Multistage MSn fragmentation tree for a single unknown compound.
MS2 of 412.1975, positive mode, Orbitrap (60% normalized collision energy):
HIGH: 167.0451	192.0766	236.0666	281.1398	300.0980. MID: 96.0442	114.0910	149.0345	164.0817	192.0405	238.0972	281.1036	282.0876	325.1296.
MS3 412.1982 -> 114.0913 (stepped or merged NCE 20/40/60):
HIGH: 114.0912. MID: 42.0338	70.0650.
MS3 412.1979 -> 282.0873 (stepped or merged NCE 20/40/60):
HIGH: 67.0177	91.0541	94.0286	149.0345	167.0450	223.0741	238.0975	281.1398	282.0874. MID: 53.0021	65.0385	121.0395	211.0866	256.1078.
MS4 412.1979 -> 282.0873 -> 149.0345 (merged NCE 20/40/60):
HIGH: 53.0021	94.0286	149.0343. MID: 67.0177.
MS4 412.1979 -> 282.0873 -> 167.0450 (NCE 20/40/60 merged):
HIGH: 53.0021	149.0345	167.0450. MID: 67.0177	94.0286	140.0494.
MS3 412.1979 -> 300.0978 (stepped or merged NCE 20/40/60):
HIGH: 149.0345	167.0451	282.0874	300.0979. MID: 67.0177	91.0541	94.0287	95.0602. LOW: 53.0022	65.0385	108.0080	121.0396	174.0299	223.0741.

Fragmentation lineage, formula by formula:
C21H26N5O4+ -(C15H14N4O3)-> C6H12NO+
C21H26N5O4+ -(C6H14N2O)-> C15H12N3O3+ -(C8H7NO)-> C7H5N2O2+
How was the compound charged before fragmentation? [M+H]+. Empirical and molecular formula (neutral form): C21H25N5O4. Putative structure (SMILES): Cc1ccc(-n2c(=O)[nH]c3c(C(=O)NCCN4CCOCC4)cn(C)c3c2=O)cc1.
